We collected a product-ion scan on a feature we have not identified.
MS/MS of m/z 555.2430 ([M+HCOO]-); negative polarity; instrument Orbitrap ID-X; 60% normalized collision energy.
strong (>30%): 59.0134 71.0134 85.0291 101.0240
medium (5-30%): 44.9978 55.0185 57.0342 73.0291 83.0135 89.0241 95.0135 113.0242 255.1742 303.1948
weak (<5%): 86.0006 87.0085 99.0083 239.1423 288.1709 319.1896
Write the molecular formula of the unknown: C26H38O10. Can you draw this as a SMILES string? C=C1CCC2C(C)(COC3OC(CO)C(O)C(O)C3O)C(O)CCC2(C)C1C(=O)CC1=CCOC1=O.
